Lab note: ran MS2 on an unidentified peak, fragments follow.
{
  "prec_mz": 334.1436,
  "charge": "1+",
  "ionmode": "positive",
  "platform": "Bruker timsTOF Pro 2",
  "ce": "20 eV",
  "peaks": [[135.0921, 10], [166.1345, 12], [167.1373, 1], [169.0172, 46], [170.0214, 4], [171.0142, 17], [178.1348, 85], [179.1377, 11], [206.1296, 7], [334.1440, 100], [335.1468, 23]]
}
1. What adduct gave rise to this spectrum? [M+H]+
2. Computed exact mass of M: 333.1356
3. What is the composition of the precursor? C16H21ClN5O+
4. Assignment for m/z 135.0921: C8H11N2+
5. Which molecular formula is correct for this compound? C16H20ClN5O
6. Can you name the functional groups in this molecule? amide, tertiary amine, pyridine, piperidine, pyrazole, aryl chloride
7. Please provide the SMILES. Cn1cc(C2CCN(CC(=O)Nc3ccc(Cl)cn3)CC2)cn1
